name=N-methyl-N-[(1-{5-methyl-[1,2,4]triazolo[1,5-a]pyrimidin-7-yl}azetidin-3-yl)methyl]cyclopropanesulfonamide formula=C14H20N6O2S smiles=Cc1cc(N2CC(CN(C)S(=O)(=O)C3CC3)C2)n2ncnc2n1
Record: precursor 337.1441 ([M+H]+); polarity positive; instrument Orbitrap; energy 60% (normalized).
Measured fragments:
{"masses": [41.0384, 42.0336, 44.0492, 79.0286, 82.0647, 84.0804, 105.0000, 108.0552, 109.0504, 120.0551, 133.0505, 135.0661, 136.0738, 148.0421, 161.0817, 162.0769, 172.0739, 188.0927, 189.1002, 190.1082], "heights": [11, 5, 7, 4, 7, 4, 5, 5, 4, 10, 2, 3, 3, 12, 8, 100, 3, 22, 3, 3], "ion": ["C3H5+", "C2H4N+", "C2H6N+", "", "C5H8N+", "C5H10N+", "C3H5O2S+", "", "", "", "C6H5N4+", "C6H7N4+", "", "C5H10NO2S+", "C8H9N4+", "C7H8N5+", "", "C9H10N5+", "C9H11N5+", "C9H12N5+"]}
